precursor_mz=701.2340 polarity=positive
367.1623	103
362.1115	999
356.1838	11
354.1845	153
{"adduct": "[2M+Na]+", "neutral_mass": "339.1219", "formula": "C18H17N3O4", "precursor_ion": "C36H34N6NaO8+", "instrument": "Bruker timsTOF Pro 2", "collision_energy": "20 eV", "ccs": "258.4"}
